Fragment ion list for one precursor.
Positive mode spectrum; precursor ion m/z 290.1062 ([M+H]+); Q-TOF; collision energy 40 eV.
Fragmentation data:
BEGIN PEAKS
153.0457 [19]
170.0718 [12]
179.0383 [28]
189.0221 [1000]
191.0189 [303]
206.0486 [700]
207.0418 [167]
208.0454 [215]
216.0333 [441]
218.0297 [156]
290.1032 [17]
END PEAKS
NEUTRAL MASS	289.0982
PRECURSOR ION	C15H17ClN3O+
FRAGMENTS	216.0333 C11H7ClN3+, 206.0486 C10H9ClN3+, 189.0221 C10H6ClN2+
FORMULA	C15H16ClN3O
RDBE	9
GROUPS	amide; pyridine; aryl chloride
SMILES	CC(C)(C)C(=O)Nc1ccc(-c2ncccc2Cl)cn1
